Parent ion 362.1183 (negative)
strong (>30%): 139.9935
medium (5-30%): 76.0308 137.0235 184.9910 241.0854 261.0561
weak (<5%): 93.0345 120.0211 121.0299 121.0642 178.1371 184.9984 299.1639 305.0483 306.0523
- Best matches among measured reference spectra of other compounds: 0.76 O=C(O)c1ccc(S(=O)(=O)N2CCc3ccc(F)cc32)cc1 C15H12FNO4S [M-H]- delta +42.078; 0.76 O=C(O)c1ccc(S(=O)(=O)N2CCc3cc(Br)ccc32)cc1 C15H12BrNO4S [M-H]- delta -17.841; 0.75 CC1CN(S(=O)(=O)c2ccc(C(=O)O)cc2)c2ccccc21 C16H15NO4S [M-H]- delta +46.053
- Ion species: [M-H]-
- Neutral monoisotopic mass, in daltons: 363.1253
- Based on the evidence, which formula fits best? C17H21N3O4S
- Annotate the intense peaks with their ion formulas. 184.9910 C7H5O4S-; 76.0308 C6H4-
- Molecular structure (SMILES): CCC(C)n1ncc(NS(=O)(=O)c2ccc(C(=O)O)cc2)c1C1CC1
- Instrument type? Bruker timsTOF Pro 2
- Collision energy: 40 eV
- Collision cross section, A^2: 198.1
